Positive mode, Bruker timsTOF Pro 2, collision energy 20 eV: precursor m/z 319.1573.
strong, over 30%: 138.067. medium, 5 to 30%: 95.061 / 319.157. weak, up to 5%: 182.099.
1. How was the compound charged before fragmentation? [M+H]+
2. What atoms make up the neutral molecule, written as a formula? C16H19FN4O2
3. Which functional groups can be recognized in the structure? urea, benzene ring, morpholine, imidazole, aryl fluoride
4. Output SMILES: Cn1ccnc1CNC(=O)N1CCOC(c2cccc(F)c2)C1
